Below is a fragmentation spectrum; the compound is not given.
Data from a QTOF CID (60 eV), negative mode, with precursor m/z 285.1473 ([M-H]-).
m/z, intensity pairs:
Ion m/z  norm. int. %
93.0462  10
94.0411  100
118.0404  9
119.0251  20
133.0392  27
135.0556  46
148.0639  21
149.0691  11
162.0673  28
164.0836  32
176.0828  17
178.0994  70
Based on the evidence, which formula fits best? C14H18N6O. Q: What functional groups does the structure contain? phenol; aniline nitrogen; pyrrolidine; pyrimidine. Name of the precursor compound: 2-(dimethylamino)-6-[1-(pyrazin-2-yl)pyrrolidin-3-yl]pyrimidin-4-ol. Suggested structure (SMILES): CN(C)c1nc(O)cc(C2CCN(c3cnccn3)C2)n1.
